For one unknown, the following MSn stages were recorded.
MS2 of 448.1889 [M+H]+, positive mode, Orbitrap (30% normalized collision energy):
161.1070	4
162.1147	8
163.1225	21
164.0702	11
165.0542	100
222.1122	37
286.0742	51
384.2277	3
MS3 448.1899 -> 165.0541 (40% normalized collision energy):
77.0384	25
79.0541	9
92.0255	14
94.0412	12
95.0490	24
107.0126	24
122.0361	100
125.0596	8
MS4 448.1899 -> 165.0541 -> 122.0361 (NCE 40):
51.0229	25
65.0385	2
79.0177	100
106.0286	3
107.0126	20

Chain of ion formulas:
C22H30N3O5S+ -(C13H21N3O2S)-> C9H9O3+ -(C2H3O)-> C7H6O2+
{"formula": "C22H29N3O5S", "smiles": "COc1cc(OC)cc(C(=O)NCCCS(=O)(=O)N2CCN(c3ccccc3)CC2)c1"}
